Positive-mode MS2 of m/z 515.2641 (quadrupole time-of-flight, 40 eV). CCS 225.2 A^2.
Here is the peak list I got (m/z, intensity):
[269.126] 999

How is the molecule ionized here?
[2M+Na]+
Elemental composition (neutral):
C14H18N2O2
What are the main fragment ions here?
269.126 C14H18N2NaO2+
